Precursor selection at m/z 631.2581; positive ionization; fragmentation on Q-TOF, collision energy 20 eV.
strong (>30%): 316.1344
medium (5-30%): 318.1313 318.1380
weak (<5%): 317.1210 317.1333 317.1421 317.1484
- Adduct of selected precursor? [2M+H]+
- Anyone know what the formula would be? C14H17N7S
- Parent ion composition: C28H35N14S2+
